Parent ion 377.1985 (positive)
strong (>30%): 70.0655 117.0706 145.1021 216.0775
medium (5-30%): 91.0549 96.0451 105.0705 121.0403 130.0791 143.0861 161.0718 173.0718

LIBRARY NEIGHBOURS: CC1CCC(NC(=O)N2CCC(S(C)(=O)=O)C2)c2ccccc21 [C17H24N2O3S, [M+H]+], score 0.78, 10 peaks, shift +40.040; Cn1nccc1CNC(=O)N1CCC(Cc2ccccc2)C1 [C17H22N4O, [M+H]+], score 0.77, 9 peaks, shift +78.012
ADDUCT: [M+H]+
NEUTRAL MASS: 376.1899
CANDIDATE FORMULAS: C20H29N2O3P (-0.9 ppm), C22H24N4O2 (+3.4 ppm), C11H26F2N6O6 (+8.1 ppm), C15H29N4O5P (+9.7 ppm); 68 CHNOPSFCl formulas within 10 ppm
FORMULA: C22H24N4O2
FRAGMENTS: 216.0775 C11H10N3O2+; 145.1021 C11H13+; 121.0403 C6H5N2O+; 117.0706 C9H9+; 70.0655 C4H8N+
RDBE: 13
GROUPS: nitrile; urea; benzene ring; pyridine; pyrrolidine
SMILES: N#Cc1ccc(OC2CCN(C(=O)NCC3(Cc4ccccc4)CC3)C2)nc1
INSTRUMENT: Bruker timsTOF Pro 2
COLLISION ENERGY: 40 eV
CCS: 194.5
